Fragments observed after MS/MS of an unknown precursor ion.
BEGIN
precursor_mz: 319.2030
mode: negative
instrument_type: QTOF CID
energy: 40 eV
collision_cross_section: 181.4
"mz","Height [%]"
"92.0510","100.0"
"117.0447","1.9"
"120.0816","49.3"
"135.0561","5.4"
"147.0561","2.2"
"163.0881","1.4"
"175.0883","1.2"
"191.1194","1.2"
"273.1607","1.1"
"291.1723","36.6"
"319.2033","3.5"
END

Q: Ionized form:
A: [M-H]-
Q: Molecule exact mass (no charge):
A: 320.2100
Q: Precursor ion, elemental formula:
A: C18H27N2O3-
Q: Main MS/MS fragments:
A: 291.1723 C16H23N2O3-, 135.0561 C7H7N2O-, 120.0816 C8H10N-, 92.0510 C6H6N-
Q: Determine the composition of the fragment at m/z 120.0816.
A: C8H10N-
Q: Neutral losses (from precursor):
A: C2H4 (ethylene) to 291.1723
Q: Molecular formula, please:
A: C18H28N2O3
Q: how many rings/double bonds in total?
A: 6
Q: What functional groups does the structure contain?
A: amide; alcohol
Q: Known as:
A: 2-cyclobutyl-N-[2-(4-hydroxyoxan-4-yl)-2-methylpropyl]-1H-pyrrole-3-carboxamide
Q: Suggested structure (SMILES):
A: C1CCC1c1[nH]ccc1C(=O)NCC(C)(C)C1(O)CCOCC1
